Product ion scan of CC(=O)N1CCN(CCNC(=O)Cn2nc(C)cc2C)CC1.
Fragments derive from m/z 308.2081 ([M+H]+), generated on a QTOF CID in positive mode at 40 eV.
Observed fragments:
"ProductMz","rel_int","ion"
"180.114","21","C9H14N3O+"
"155.119","5","C8H15N2O+"
"137.072","9","C7H9N2O+"
"113.108","7","C6H13N2+"
"112.077","5","C6H10NO+"
"109.077","100","C6H9N2+"
"86.061","2","C4H8NO+"
"72.045","5","C3H6NO+"
Collision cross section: 171.5
